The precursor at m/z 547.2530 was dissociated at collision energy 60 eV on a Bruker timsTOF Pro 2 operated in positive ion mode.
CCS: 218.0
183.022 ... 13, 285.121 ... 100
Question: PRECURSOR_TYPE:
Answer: [2M+Na]+
Question: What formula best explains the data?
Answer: C14H18N2O3
Question: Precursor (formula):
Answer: C28H36N4NaO6+
Question: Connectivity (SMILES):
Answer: CN1CC(C(=O)NCCc2ccccc2O)CC1=O
